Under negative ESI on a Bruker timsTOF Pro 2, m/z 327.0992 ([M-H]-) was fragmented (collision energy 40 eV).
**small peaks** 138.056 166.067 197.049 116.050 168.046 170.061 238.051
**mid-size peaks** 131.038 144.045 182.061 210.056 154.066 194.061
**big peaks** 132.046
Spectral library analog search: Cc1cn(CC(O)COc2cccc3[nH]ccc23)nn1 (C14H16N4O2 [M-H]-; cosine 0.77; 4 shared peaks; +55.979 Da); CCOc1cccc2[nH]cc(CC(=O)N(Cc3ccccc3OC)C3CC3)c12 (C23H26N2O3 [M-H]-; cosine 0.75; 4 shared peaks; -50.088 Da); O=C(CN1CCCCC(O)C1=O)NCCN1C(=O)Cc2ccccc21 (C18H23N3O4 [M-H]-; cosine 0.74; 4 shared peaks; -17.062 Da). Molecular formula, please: C17H16N2O5. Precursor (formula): C17H15N2O5-. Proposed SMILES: CN(CC(=O)O)C(=O)c1occc1CN1C(=O)Cc2ccccc21.
